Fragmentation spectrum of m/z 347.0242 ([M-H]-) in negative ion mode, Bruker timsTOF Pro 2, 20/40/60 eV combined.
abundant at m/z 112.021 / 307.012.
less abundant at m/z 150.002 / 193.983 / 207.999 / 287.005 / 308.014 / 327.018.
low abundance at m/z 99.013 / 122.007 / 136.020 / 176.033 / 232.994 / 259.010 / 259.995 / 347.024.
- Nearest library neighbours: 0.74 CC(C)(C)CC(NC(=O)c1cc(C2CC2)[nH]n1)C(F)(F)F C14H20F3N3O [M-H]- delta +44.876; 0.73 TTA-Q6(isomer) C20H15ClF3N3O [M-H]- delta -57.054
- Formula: C14H12ClF3N2OS
- Which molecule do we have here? N-{[2-(4-chlorophenyl)-1,3-thiazol-5-yl]methyl}-4,4,4-trifluorobutanamide
- Proposed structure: c1cc(-c2ncc(CNC(=O)CCC(F)(F)F)s2)ccc1Cl
